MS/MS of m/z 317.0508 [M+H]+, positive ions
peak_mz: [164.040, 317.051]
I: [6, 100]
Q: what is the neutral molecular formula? C16H13ClN2OS
Fragment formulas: 164.040 C8H8N2S+
Suggested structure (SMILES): Cn1c(SCC(=O)c2ccc(Cl)cc2)nc2ccccc21
So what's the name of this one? 1-(4-chlorophenyl)-2-[(1-methyl-1H-benzimidazol-2-yl)sulfanyl]ethanone
MS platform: Orbitrap ID-X
Energy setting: NCE 20
